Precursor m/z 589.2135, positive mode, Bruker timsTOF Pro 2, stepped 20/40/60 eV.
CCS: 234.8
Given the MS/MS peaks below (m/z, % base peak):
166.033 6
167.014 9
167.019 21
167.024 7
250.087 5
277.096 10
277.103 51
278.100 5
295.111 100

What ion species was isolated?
[2M+H]+
Exact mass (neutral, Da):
294.1038
Elemental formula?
C14H18N2O3S
RDBE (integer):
7
Substructure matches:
amide; lactam; benzene ring
SMILES:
c1cc(C(=O)NC2CCCCNC2=O)ccc1S(C)=O
